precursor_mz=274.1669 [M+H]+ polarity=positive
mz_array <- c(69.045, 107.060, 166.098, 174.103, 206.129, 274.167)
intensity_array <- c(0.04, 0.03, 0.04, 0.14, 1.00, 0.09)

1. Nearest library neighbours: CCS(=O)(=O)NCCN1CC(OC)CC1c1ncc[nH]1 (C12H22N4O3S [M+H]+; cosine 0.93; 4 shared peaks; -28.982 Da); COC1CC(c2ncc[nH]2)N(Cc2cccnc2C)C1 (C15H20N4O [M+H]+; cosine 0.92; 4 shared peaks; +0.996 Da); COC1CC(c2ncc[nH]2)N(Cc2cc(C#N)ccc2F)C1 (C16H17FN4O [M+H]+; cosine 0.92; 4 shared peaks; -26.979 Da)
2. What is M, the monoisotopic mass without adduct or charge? 273.1590
3. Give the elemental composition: C14H19N5O
4. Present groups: methoxy; tertiary amine; pyrrolidine; imidazole; pyrimidine
5. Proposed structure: n1cc(CN2CC(OC)CC2c2ncc[nH]2)cnc1C
6. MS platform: Bruker timsTOF Pro 2
7. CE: 20 eV
8. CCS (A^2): 158.7
